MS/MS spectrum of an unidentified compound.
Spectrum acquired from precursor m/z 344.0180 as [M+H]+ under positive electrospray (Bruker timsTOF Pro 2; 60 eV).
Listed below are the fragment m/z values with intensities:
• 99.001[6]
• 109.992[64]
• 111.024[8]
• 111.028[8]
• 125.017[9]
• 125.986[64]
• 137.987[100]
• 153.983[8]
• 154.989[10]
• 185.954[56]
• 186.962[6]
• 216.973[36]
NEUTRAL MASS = 343.0104
PRECURSOR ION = C14H15ClNO3S2+
FRAGMENTS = 216.973 C8H6ClO3S+; 185.954 C7H3ClO2S+; 137.987 C7H3ClO+; 125.017 C7H6Cl+; 111.028 C6H7S+
DIAGNOSTIC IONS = 125.017 = chlorobenzyl
FORMULA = C14H14ClNO3S2
RDBE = 8
GROUPS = amide, benzene ring, thiophene, aryl chloride
SMILES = CS(=O)(=O)c1cccc(Cl)c1C(=O)NCCc1cccs1
